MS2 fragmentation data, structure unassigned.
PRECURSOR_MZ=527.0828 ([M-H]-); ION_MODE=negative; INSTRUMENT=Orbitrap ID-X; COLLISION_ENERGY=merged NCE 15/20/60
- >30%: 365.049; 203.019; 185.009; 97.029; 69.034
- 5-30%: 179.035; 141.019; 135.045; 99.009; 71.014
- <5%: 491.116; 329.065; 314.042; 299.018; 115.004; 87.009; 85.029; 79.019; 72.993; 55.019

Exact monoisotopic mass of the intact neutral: 528.0904
Parent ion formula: C25H19O13-
Major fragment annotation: 203.019 C7H7O7-, 185.009 C7H5O6-, 179.035 C9H7O4-, 135.045 C8H7O2-, 97.029 C5H5O2-
Peak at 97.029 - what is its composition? C5H5O2-
Identify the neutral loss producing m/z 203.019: C18H12O6
Are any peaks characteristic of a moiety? 179.035 = caffeate
Elemental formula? C25H20O13
Q: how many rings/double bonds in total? 16
Based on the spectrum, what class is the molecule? Tetracarboxylic acids and derivatives
Which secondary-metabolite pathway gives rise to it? Shikimates and Phenylpropanoids / Phenylpropanoids (C6-C3) / Cinnamic acids and derivatives
What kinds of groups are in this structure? carboxylic acid; ester; phenol; benzene ring
Which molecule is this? (2S,3R,4R)-3,4-bis[[(E)-3-(3,4-dihydroxyphenyl)prop-2-enoyl]oxy]-3,4-dihydro-2H-pyran-2,6-dicarboxylic acid
Which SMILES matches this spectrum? OC(=O)C1OC(C(=O)O)=CC(OC(=O)C=Cc2ccc(O)c(O)c2)C1OC(=O)C=Cc1ccc(O)c(O)c1
